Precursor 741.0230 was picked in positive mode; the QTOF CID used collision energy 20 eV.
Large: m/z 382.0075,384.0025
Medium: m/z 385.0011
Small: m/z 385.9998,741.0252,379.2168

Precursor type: [2M+Na]+. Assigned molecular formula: C13H14ClN3O3S2. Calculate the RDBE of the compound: 8.
